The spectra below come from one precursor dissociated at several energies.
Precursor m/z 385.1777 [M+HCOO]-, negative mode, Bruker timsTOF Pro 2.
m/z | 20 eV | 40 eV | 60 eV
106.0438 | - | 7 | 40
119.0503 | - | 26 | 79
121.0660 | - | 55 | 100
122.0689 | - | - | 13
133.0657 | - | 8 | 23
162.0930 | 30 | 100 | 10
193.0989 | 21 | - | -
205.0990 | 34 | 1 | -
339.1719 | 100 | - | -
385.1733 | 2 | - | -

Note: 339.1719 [C20H23N2O3-] is the top peak at low CE, replaced by 121.0660 [C8H9O-] once the energy is high.
{"fragments": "339.1719 C20H23N2O3-, 205.0990 C11H13N2O2-, 193.0989 C10H13N2O2-, 162.0930 C10H12NO-, 133.0657 C9H9O-, 121.0660 C8H9O-, 119.0503 C8H7O-, 106.0438 C7H6O-", "formula": "C20H24N2O3", "smiles": "CC(NC(=O)NC(CO)Cc1ccccc1)C1COc2ccccc21"}
